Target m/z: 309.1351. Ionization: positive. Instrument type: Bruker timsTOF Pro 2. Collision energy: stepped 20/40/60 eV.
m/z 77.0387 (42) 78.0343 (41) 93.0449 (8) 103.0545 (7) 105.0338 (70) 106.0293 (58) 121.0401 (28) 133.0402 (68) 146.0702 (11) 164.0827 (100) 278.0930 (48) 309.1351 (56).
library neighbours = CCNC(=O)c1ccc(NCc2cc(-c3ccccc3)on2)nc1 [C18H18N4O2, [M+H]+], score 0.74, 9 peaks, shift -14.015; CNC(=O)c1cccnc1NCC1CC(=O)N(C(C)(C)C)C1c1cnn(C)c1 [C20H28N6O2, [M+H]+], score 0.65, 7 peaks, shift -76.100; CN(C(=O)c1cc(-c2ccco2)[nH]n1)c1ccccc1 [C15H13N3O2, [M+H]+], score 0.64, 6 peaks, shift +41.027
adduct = [M+H]+
formula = C17H16N4O2
fragments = 278.0930 C16H12N3O2+, 164.0827 C8H10N3O+, 133.0402 C7H5N2O+, 106.0293 C6H4NO+, 77.0387 C6H5+
neutral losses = CH5N (methylamine) to 278.0930
groups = amide, benzene ring, pyridine
name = N-methyl-2-{[(5-phenyl-1,2-oxazol-3-yl)methyl]amino}pyridine-3-carboxamide
smiles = c1ccccc1-c1cc(CNc2ncccc2C(=O)NC)no1
